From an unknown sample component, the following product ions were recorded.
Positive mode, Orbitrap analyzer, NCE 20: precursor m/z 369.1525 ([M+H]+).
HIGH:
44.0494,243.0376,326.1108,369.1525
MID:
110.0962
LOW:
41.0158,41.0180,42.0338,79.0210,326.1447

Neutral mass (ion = [M+H]+): 369.1525 - 1.0073 = 368.1452 Da.
Taking C17H19F3N4O2 from the 46 candidates at 5 ppm (-2.1 ppm error, RDBE 9).
Peak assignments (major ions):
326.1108 C15H15F3N3O2+, loss of C2H5N
243.0376 C10H6F3N2O2+, loss of C7H14N2
110.0962 C7H12N+, loss of C10H8F3N3O2
44.0494 C2H6N+, loss of C15H14F3N3O2
Formula C17H19F3N4O2 - structure CN1CC=C(CNC(=O)c2ccc3c(c2)[nH]c(=O)n3CC(F)(F)F)CC1.
